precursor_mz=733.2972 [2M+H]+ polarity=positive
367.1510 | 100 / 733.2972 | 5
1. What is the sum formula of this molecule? C18H18N6O3
2. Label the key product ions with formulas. 367.1510 C18H19N6O3+
3. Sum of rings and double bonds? 13
4. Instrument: Bruker timsTOF Pro 2
5. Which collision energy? 20 eV
6. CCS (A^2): 264.3
